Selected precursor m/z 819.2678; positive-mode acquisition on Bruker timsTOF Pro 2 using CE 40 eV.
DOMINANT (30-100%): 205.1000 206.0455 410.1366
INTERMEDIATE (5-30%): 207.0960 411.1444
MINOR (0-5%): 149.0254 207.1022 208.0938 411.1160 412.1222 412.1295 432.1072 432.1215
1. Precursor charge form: [2M+H]+
2. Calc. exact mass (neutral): 409.1308
3. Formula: C18H23N3O6S
4. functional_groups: amide, sulfone, tertiary amine, benzene ring, piperazine
5. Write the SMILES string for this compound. O=C(NCC(=O)N1CCN(C2CCS(=O)(=O)C2)CC1)c1ccc2c(c1)OCO2
6. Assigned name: N-{2-[4-(1,1-dioxo-1lambda6-thiolan-3-yl)piperazin-1-yl]-2-oxoethyl}-1,3-dioxaindane-5-carboxamide
